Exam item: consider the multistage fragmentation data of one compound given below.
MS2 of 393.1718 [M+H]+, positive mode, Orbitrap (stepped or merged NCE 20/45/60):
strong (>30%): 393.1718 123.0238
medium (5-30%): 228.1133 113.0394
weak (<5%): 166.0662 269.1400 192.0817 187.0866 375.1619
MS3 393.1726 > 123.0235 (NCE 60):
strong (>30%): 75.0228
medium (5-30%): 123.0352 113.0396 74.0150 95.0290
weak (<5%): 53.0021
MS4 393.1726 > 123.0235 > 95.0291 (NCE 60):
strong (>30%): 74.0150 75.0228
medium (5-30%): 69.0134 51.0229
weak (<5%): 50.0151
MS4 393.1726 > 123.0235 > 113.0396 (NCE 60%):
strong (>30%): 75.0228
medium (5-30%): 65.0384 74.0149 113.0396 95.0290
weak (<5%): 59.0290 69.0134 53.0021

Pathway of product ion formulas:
C22H22FN4O2+ -(C15H18N4O)-> C7H4FO+ -(CO)-> C6H4F+
FORMULA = C22H21FN4O2
SMILES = COc1ccc(-c2ccc(N3CCN(C(=O)c4cccc(F)c4)CC3)nn2)cc1
